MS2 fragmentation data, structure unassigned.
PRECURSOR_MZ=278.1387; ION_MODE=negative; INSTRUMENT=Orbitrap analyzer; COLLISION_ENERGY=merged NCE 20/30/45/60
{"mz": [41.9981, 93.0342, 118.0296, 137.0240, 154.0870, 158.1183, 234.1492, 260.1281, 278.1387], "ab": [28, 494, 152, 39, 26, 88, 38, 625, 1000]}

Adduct [M-H]- -> M = 278.1387 + 1.0073 = 279.1460 Da
With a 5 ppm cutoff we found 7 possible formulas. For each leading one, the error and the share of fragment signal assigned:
C9H22N5O3P -0.2 ppm, 85%
C10H22ClN5O2 -0.8 ppm, 51%
C13H23F2NOS -3.1 ppm, 80%
C15H21NO4 -3.9 ppm, 100%
The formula C15H21NO4 best accounts for the observed fragments, at -3.9 ppm and RDBE 6.
Diagnostic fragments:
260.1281 C15H18NO3-, loss of water (H2O)
234.1492 C14H20NO2-, loss of carbon dioxide (CO2)
158.1183 C8H16NO2-, loss of C7H4O2
118.0296 C7H4NO-, loss of C8H16O3
93.0342 C6H5O-, loss of C9H15NO3
What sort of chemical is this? Benzene and substituted derivatives / Benzoic acids and derivatives
Identified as Salcaprozic acid (C15H21NO4); SMILES: O=C(O)CCCCCCCNC(=O)c1ccccc1O
